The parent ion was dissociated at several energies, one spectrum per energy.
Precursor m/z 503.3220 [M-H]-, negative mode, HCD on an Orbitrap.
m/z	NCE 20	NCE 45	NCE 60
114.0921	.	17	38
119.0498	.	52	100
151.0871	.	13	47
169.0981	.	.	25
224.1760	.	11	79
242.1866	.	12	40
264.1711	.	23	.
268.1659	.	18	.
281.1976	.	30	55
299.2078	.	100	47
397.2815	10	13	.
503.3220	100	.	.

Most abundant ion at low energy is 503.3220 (C27H43N4O5-); at high energy it is 119.0498 (C8H7O-).
{"formula": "C27H44N4O5", "name": "dihexa", "smiles": "C(=O)(NCCCCCC(N)=O)C(NC(=O)C(Cc1ccc(O)cc1)NC(=O)CCCCC)C(C)CC"}
